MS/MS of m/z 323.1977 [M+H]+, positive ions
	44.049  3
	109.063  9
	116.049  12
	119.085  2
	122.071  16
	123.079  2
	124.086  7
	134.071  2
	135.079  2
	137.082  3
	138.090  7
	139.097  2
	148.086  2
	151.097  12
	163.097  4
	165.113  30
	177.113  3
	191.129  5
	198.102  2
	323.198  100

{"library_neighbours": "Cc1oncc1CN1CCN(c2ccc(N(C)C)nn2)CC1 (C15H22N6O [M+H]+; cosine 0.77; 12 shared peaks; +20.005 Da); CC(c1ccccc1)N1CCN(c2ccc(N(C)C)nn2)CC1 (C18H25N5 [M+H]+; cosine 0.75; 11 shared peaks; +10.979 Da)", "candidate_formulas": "C10H23F5N6 (0.0 ppm), C18H22N6 (-0.5 ppm), C20H25F3 (-1.3 ppm), C17H26N2O4 (+3.6 ppm), C15H23FN6O (-4.1 ppm); 13 CHNOPSFCl formulas within 5 ppm", "formula": "C18H22N6", "smiles": "CN(C)c1ccc(N2CCN(Cc3ccc(C#N)cc3)CC2)nn1", "name": "4-({4-[6-(dimethylamino)pyridazin-3-yl]piperazin-1-yl}methyl)benzonitrile", "instrument": "Orbitrap ID-X", "collision_energy": "merged NCE 20/45/60"}
